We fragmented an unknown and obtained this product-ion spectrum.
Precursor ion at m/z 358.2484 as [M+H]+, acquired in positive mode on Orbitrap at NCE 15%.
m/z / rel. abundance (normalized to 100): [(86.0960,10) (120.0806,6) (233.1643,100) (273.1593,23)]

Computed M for [M+H]+: 358.2484 - 1.0073 = 357.2411
Accurate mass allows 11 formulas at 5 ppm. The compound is C21H31N3O2 (-1.4 ppm, 8 rings plus double bonds).
Peak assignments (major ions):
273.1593 C16H21N2O2+, loss of piperidine (C5H11N)
233.1643 C14H21N2O+, loss of C7H11NO
120.0806 C8H10N+, loss of C13H22N2O2; phenylalanine immonium
86.0960 C5H12N+, loss of C16H20N2O2
Observed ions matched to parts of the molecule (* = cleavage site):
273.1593 *C(=O)C(Cc1ccccc1)NC(=O)NC1CCCCC1
233.1643 *NC(Cc1ccccc1)C(=O)N1CCCCC1
120.0806 *NC(*)Cc1ccccc1
86.0960 *N1CCCCC1
All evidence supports C21H31N3O2 with the connectivity O=C(NC1CCCCC1)NC(Cc1ccccc1)C(=O)N1CCCCC1.
